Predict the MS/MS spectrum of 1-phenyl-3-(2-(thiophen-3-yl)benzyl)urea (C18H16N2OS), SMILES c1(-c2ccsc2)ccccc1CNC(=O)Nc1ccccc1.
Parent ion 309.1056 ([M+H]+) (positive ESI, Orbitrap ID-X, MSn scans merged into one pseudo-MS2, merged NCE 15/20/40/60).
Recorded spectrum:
```text
    44.9793	28
    51.0229	3
    77.0384	6 C6H5+
    94.0650	17 C6H8N+
    95.0490	11
    105.0446	3 C6H5N2+
    128.0619	19
    129.0697	33
    137.0707	19 C7H9N2O+
    171.0263	4 C11H7S+
    173.0420	100 C11H9S+
```
